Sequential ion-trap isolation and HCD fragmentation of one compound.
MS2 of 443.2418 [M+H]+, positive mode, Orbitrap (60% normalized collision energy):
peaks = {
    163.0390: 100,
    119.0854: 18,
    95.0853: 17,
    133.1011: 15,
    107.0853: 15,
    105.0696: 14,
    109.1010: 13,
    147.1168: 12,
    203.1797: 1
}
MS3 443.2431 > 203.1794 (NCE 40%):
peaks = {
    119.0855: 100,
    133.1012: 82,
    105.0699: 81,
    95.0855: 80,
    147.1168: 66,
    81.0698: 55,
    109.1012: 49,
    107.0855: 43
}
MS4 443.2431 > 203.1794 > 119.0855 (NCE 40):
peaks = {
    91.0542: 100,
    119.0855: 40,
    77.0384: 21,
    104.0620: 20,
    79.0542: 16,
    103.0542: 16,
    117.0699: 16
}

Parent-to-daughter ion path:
C26H35O6+ -(C11H12O6)-> C15H23+ -(C6H12)-> C9H11+
What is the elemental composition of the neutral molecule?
C26H34O6
Identify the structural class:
Phenylpropanoids and polyketides / Coumarins and derivatives
Structural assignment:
CC(=O)OC1CCC2(C)C(COc3ccc4ccc(=O)oc4c3)C(C)(O)CCC2C1(C)C
What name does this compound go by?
3-O-Acetylepisamarcandin
